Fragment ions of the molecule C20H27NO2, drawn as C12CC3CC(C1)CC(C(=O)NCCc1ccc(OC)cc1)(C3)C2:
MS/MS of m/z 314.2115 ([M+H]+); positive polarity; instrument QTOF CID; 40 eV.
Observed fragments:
strong (>30%): 135.0810 135.1176
medium (5-30%): 79.0544 93.0701 105.0703 107.0856
weak (<5%): 77.0388 103.0544 120.0572
CCS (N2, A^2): 176.3
